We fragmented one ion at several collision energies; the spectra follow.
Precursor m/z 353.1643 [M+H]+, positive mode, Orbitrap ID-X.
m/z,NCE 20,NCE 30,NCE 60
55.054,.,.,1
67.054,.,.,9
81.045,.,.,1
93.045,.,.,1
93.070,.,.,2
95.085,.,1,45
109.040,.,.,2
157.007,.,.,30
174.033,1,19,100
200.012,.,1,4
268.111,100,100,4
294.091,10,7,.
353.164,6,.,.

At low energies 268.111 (C12H18N3O2S+) dominates the spectrum; 174.033 (C5H8N3O2S+) does so at high energies.
Fragments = 268.111 C12H18N3O2S+, 174.033 C5H8N3O2S+, 157.007 C5H5N2O2S+, 95.085 C7H11+
Formula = C16H24N4O3S
Smiles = CC(C)NC(=O)NS(=O)(=O)c1cnccc1NC1CC2CCC1C2
